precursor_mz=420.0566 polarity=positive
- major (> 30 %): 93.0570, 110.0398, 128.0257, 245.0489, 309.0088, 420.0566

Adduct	[M+H]+
Neutral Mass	419.0507
Formula	C19H15ClFN3O3S
Precursor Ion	C19H16ClFN3O3S+
Fragments	309.0088 C13H10ClN2O3S+, 110.0398 C6H5FN+, 93.0570 C6H7N+
Groups	aniline nitrogen; sulfonamide; urea; benzene ring; aryl fluoride; aryl chloride
Smiles	O=C(Nc1ccc(Cl)cc1)Nc1ccc(S(=O)(=O)Nc2ccc(F)cc2)cc1
Instrument	Orbitrap ID-X
Collision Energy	merged NCE 20/30/60
